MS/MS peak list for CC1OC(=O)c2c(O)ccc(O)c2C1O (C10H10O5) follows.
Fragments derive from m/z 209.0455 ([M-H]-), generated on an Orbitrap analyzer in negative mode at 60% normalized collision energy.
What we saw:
strong (>30%): 93.0343 108.0215 122.0371
medium (5-30%): 65.0394 121.0294 123.0450
weak (<5%): 67.0186 111.0450
